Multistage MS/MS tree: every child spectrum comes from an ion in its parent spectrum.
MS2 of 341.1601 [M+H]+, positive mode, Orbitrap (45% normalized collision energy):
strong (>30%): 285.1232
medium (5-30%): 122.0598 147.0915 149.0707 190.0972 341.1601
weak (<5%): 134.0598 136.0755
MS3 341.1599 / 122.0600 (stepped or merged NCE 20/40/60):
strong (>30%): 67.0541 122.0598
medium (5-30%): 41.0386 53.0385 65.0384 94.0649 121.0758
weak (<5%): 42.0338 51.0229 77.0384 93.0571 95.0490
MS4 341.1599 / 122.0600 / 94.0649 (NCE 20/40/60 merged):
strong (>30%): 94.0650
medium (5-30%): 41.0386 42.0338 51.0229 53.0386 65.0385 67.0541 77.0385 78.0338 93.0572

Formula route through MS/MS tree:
C18H21N4O3+, minus C11H13N3O2 gives C7H8NO+, minus CO gives C6H8N+
What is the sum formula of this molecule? C18H20N4O3
Suggested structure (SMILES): c1c(-c2nnc(C)o2)c(C)n(CC(=O)Nc2ccc(OC)cc2)c1C
